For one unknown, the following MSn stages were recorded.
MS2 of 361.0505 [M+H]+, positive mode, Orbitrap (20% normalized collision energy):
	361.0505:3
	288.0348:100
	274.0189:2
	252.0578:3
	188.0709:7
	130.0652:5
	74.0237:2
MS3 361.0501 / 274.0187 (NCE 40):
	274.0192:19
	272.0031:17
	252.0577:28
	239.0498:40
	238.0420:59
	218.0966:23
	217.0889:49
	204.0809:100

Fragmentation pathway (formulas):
C18H15Cl2N2O2+, minus C3H5NO2 gives C15H10Cl2N+
Best-fit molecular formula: C18H14Cl2N2O2
How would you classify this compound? Alkaloids and derivatives / Harmala alkaloids
Which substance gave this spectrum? GNF-Pf-4188
Can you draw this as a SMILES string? O=C(O)C1Cc2c([nH]c3ccccc23)C(c2ccc(Cl)cc2Cl)N1
